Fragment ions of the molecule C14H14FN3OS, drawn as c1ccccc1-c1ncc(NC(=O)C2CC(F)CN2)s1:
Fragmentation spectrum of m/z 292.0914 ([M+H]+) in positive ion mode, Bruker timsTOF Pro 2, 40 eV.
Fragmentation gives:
less abundant (5-30%) at m/z 74.007, 121.012, 150.038, 160.023.
abundant (>30%) at m/z 88.056 [C4H7FN+], 177.049.
CCS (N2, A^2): 168.1
